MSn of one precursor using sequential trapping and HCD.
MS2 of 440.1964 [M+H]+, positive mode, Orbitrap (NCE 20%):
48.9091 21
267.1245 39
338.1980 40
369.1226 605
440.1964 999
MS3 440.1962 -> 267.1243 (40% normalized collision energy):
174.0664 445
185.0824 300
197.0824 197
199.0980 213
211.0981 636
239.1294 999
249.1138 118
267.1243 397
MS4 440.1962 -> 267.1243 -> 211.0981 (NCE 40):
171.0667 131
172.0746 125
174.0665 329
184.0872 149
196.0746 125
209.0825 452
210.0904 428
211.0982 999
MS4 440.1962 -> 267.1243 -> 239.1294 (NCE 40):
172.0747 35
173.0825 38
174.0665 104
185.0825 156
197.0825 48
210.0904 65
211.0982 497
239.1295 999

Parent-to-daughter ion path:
C22H27ClN7O+ -(C7H12ClN3)-> C15H15N4O+ -(C3H4O)-> C12H11N4+
C22H27ClN7O+ -(C7H12ClN3)-> C15H15N4O+ -(CO)-> C14H15N4+
FORMULA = C22H26ClN7O
SMILES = O=C(C1CCCN(c2ccc3[nH]c(C4(n5cc(Cl)cn5)CC4)nc3n2)C1)N1CCCC1
